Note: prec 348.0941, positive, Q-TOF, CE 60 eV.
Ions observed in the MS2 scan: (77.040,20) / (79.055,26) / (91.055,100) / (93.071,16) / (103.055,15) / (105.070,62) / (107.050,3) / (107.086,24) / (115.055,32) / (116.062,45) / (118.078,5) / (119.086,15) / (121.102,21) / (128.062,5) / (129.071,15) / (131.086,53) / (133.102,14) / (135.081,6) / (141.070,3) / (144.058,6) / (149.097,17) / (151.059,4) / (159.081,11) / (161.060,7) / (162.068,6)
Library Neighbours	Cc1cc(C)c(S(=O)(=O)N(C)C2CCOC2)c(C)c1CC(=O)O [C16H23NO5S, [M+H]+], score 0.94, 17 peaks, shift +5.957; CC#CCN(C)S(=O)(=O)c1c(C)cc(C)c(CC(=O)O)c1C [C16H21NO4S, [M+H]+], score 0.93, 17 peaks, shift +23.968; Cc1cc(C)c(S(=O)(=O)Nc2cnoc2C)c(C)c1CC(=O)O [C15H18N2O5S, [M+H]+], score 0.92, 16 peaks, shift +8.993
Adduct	[M+H]+
Neutral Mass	347.0861
Formula	C14H21NO5S2
Diagnostic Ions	91.055 = benzyl/tropylium, 77.040 = phenyl
Smiles	Cc1cc(C)c(S(=O)(=O)NCCS(C)=O)c(C)c1CC(=O)O
Name	2-{3-[(2-methanesulfinylethyl)sulfamoyl]-2,4,6-trimethylphenyl}acetic acid
